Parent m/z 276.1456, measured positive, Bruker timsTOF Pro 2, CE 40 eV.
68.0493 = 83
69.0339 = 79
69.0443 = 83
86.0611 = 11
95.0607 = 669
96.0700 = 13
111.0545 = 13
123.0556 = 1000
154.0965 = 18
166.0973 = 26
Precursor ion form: [M+H]+. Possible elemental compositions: C13H17N5O2 (+0.4 ppm), C8H20F3N5S (-3.0 ppm), C12H22ClN3O2 (-6.3 ppm); 12 CHNOPSFCl formulas within 10 ppm. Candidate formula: C13H17N5O2. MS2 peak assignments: 123.0556 C6H7N2O+, 95.0607 C5H7N2+, 68.0493 C4H6N+. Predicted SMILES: Cn1nccc1CC(=O)NC1CC(O)C1n1cccn1. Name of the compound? N-[(1S,2R,3R)-3-hydroxy-2-(1H-pyrazol-1-yl)cyclobutyl]-2-(1-methyl-1H-pyrazol-5-yl)acetamide.
